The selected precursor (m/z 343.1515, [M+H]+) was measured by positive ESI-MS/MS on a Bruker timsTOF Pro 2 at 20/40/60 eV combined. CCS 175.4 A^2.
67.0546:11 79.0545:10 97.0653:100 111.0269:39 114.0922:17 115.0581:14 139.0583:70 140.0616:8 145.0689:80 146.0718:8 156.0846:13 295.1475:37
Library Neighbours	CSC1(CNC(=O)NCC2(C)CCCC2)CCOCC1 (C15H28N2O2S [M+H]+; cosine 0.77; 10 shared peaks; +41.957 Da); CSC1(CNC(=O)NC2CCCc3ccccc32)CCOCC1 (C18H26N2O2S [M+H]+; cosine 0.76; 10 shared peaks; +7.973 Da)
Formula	C16H26N2O2S2
Precursor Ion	C16H27N2O2S2+
Smiles	CSC1(CNC(=O)NC(C)Cc2ccc(C)s2)CCOCC1
Name	1-{[4-(methylsulfanyl)oxan-4-yl]methyl}-3-[1-(5-methylthiophen-2-yl)propan-2-yl]urea
